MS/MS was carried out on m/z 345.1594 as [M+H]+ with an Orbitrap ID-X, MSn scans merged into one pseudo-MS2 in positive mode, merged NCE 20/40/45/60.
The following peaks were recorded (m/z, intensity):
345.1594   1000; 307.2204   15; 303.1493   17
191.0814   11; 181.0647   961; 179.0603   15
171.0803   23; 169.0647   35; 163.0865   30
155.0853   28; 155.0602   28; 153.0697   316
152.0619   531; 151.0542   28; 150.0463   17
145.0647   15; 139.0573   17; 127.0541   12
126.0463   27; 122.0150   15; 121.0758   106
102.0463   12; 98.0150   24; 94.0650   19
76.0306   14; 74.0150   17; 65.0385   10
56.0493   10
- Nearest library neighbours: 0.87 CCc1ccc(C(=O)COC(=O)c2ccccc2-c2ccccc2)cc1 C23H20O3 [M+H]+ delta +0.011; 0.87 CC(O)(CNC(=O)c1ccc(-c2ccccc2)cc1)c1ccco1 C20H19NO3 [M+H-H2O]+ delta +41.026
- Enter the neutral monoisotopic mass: 344.1525
- Possible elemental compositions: C14H21F5N2O2 (-0.6 ppm), C22H20N2O2 (-1.0 ppm), C13H28O8S (+4.7 ppm); 32 CHNOPSFCl formulas within 5 ppm
- Based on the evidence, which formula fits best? C22H20N2O2
- State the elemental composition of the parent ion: C22H21N2O2+
- Fragment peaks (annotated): 181.0647 C13H9O+, 163.0865 C9H11N2O+, 153.0697 C12H9+, 152.0619 C12H8+, 121.0758 C7H9N2+
- Which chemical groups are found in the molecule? amide, benzene ring
- Write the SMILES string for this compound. N(C(=O)c1ccc(-c2ccccc2)cc1)c1ccc(N(C)C(C)=O)cc1
- What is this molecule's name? N-{4-[acetyl(methyl)amino]phenyl}-4-biphenylcarboxamide
